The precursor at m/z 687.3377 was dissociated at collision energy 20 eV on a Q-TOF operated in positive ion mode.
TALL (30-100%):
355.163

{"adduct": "[2M+Na]+", "neutral_mass": "332.1736", "formula": "C18H24N2O4", "fragments": "355.163 C18H24N2NaO4+"}
